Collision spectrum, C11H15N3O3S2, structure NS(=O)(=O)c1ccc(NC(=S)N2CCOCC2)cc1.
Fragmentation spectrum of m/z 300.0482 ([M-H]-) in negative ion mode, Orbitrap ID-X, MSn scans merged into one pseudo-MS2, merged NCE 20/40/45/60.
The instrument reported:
{m/z: 300.0461 Int.: 100 [C11H14N3O3S2-] / m/z: 212.9786 Int.: 74 [C7H5N2O2S2-] / m/z: 117.0454 Int.: 51 / m/z: 149.0171 Int.: 48 [C7H5N2S-] / m/z: 57.9753 Int.: 47 [CNS-] / m/z: 78.9729 Int.: 22 [HNO2S-] / m/z: 171.0223 Int.: 14 [C6H7N2O2S-] / m/z: 77.9650 Int.: 11 [NO2S-] / m/z: 115.0297 Int.: 9 / m/z: 91.0424 Int.: 6 [C6H5N-] / m/z: 79.9808 Int.: 4 [H2NO2S-] / m/z: 63.9621 Int.: 4 [O2S-]}
